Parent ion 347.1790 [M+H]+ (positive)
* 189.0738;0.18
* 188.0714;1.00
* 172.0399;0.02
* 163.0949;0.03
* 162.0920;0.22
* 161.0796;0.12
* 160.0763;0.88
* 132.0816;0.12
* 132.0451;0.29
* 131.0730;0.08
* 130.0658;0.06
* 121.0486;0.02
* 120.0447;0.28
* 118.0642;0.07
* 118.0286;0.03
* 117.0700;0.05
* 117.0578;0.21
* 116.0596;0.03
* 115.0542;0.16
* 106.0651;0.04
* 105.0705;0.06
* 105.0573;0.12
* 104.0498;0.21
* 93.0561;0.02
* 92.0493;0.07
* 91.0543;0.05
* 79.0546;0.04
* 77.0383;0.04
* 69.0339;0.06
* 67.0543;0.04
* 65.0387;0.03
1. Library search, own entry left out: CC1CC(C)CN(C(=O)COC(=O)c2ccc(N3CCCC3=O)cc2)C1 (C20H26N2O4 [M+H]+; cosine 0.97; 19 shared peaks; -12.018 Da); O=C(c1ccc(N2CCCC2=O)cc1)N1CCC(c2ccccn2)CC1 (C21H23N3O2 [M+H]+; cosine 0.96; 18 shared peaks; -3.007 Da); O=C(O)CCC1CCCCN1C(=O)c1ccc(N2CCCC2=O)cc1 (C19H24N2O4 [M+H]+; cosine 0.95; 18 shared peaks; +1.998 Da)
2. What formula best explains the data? C19H26N2O2S
3. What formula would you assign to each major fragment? 188.0714 C11H10NO2+, 162.0920 C10H12NO+, 160.0763 C10H10NO+, 132.0451 C8H6NO+, 120.0447 C7H6NO+, 117.0578 C8H7N+, 115.0542 C9H7+, 104.0498 C7H6N+
4. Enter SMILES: c1cc(N2CCCC2=O)ccc1C(=O)N(C)C1CCC(SCC)C1
5. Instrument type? Bruker timsTOF Pro 2
6. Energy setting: 60 eV
7. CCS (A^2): 189.7
